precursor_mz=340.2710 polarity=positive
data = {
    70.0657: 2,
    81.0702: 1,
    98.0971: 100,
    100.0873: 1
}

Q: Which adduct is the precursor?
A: [M+H]+
Q: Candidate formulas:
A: C17H33N5O2 (+0.9 ppm), C15H32F3N5 (+8.1 ppm), C12H31F2N9 (-9.8 ppm); 5 CHNOPSFCl formulas within 10 ppm
Q: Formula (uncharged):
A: C17H33N5O2
Q: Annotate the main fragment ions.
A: 98.0971 C6H12N+
Q: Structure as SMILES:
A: CC1(C(=O)NCC(CN)NC(=O)C2(C)CCCCN2)CCCCN1
Q: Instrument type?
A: Bruker timsTOF Pro 2
Q: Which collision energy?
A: 60 eV
Q: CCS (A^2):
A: 184.3
